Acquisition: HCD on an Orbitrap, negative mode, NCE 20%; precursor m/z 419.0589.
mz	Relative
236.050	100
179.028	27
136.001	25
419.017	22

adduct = [M-H]-
neutral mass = 420.0659
formula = C18H17ClN4O4S
precursor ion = C18H16ClN4O4S-
smiles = COc1ccc(Cl)cc1NC(=O)CSc1ccnc2c1c(=O)n(C)c(=O)n2C
